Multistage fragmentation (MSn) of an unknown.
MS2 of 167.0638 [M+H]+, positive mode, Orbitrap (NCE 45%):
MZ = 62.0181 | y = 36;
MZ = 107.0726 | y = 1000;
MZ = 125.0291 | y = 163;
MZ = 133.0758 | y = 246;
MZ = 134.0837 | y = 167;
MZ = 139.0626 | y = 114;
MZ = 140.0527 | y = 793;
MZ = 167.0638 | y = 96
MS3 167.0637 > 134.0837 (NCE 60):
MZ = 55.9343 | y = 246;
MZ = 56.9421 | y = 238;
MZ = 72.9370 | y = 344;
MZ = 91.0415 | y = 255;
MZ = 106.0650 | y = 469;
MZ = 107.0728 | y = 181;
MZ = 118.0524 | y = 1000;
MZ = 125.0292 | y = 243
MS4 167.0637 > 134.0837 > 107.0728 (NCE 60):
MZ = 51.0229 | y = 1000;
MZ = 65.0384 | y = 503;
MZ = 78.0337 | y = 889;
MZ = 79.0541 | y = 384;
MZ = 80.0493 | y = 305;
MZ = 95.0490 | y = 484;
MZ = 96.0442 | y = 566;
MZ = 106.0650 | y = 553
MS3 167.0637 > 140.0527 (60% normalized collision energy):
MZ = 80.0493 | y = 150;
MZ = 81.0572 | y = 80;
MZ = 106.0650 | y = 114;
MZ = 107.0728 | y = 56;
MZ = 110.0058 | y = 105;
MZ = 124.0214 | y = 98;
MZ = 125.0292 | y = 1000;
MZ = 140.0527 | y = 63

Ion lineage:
C8H11N2S+ -(HS)-> C8H10N2+ -(CHN)-> C7H9N+
C8H11N2S+ -(CHN)-> C7H10NS+
1. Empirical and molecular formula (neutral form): C8H10N2S
2. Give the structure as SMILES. c1cc(C(=N)S)cc(CC)n1
3. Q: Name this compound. ethionamide
